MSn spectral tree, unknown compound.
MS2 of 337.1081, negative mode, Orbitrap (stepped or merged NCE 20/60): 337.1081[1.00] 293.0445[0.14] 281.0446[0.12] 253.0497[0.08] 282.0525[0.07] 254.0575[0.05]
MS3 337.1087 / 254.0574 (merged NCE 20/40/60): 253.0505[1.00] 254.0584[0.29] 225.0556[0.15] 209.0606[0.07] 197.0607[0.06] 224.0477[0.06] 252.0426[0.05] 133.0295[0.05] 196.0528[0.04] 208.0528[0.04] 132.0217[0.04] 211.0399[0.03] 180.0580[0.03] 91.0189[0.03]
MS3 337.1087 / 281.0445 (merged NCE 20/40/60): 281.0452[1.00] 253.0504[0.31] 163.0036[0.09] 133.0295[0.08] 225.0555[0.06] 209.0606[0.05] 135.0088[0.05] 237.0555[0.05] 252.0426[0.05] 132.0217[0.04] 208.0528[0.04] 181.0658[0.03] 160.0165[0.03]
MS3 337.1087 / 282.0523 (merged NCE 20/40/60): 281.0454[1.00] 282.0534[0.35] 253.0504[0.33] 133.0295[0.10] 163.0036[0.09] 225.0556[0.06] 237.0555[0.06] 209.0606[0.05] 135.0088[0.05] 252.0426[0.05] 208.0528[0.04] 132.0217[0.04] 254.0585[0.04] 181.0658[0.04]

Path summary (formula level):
C20H17O5-, minus C5H7O gives C15H10O4-
C20H17O5-, minus C4H8 gives C16H9O5-
C20H17O5-, minus C4H7 gives C16H10O5-
1. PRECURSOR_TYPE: [M-H]-
2. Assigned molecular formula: C20H18O5
3. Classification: Isoflavonoids
4. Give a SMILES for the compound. CC(C)=CCc1c(O)cc2occ(-c3ccc(O)cc3)c(=O)c2c1O
5. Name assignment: Wighteone
6. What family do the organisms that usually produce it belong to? Fabaceae
